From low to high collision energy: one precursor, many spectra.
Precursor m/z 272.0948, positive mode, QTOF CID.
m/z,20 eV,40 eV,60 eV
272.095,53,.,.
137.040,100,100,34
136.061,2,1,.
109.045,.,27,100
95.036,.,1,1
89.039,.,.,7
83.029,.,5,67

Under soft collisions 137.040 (C8H6FO+) leads; under hard collisions 109.045 (C7H6F+) leads.
ADDUCT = [M+H]+
FRAGMENTS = 137.040 C8H6FO+, 109.045 C7H6F+
FORMULA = C13H10FN5O
SMILES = Cc1ccc(C(=O)Nc2ccnc3ncnn23)c(F)c1
